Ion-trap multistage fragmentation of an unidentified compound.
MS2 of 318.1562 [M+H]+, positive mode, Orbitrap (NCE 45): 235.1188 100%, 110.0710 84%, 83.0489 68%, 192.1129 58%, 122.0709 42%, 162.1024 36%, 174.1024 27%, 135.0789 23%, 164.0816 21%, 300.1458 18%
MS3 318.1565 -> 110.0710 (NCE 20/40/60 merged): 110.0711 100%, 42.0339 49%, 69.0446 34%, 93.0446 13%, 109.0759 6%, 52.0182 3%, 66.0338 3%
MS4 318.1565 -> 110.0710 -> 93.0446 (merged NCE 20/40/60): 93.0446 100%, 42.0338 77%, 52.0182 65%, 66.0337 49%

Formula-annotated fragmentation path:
C15H20N5O3+ -(C10H12N2O3)-> C5H8N3+ -(H3N)-> C5H5N2+
Write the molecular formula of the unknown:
C15H19N5O3
Structure, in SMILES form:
Cc1nccc(NC2COCCC2NC(=O)c2cc(C)on2)n1
